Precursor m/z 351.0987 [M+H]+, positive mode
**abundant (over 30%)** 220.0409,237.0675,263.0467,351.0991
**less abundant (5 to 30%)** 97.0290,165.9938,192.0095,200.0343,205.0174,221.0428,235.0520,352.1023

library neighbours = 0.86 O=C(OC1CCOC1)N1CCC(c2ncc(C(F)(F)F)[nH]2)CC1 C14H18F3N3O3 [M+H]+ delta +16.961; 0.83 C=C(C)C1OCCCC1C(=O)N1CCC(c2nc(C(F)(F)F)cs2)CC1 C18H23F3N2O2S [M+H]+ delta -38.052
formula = C14H17F3N2O3S
fragments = 263.0467 C10H10F3N2OS+
smiles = N1(C(=O)C2(O)CCOC2)CCC(c2nc(C(F)(F)F)cs2)CC1
instrument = Bruker timsTOF Pro 2
collision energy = stepped 20/40/60 eV
ccs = 167.3
